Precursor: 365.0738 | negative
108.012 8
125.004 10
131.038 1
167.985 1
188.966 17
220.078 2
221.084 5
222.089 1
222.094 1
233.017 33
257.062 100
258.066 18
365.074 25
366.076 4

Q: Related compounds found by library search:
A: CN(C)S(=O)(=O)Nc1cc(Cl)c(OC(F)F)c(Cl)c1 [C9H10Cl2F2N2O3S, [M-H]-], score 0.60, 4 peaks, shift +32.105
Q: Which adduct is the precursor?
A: [M-H]-
Q: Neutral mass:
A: 366.0805
Q: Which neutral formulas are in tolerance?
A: C17H19ClN2O3S (+1.6 ppm), C19H20Cl2O3 (+5.8 ppm), C12H16F6N2O2S (-7.1 ppm); 153 CHNOPSFCl formulas within 10 ppm
Q: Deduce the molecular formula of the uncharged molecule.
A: C17H19ClN2O3S
Q: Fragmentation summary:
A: 108.012 C2H6NO2S-
Q: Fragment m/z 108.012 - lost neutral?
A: C15H12ClNO
Q: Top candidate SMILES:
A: CN(C)S(=O)(=O)c1cc(NC(=O)CCc2ccccc2)ccc1Cl
Q: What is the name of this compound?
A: N-[4-chloro-3-(dimethylsulfamoyl)phenyl]-3-phenylpropanamide
Q: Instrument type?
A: Bruker timsTOF Pro 2
Q: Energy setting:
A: 40 eV
Q: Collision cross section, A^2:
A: 187.2
